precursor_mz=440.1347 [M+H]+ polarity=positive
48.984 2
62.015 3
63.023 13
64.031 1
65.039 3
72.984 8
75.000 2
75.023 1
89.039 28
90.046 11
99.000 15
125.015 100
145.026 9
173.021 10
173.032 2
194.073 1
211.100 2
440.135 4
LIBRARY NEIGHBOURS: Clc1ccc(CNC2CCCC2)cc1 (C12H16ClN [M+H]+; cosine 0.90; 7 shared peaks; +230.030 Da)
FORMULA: C21H21ClF3N3O2
FRAGMENTS: 173.021 C8H4F3O+; 145.026 C7H4F3+; 125.015 C7H6Cl+; 89.039 C7H5+; 63.023 C5H3+
DIAGNOSTIC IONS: 125.015 = chlorobenzyl
SMILES: O=C(CNC(=O)c1cccc(C(F)(F)F)c1)NC1CCN(Cc2ccc(Cl)cc2)C1
NAME: CCR2 antagonist 4
INSTRUMENT: Orbitrap ID-X, MSn scans merged into one pseudo-MS2
COLLISION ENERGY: NCE 20/40/45/60 merged
